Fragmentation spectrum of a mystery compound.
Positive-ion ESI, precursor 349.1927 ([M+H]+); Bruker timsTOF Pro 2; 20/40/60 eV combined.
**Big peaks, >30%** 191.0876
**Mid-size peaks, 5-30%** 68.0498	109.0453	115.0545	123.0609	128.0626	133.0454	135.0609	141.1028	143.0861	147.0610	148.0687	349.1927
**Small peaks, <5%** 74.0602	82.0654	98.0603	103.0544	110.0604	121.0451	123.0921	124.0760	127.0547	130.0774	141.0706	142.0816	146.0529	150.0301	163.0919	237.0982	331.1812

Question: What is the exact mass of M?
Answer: 348.1849
Question: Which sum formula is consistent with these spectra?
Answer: C19H25FN2O3
Question: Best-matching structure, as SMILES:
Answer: CNC(=O)CC1CN(C(=O)c2ccc(F)c(CC=C(C)C)c2)CC1O
